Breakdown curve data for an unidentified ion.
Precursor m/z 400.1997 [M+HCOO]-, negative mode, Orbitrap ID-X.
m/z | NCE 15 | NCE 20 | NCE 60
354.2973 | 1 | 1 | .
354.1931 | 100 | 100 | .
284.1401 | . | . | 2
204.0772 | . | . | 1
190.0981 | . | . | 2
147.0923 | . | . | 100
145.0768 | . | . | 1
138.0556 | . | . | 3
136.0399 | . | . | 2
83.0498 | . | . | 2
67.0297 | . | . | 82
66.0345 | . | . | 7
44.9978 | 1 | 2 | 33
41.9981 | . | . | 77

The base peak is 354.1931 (C19H24N5O2-) when the collision energy is low and 147.0923 (C9H11N2-) when it is high.
Q: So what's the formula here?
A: C19H25N5O2
Q: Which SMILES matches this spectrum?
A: Cc1nc(C2CC2)nc(C)c1C(=O)NC1CC(Cn2cccn2)CC1O
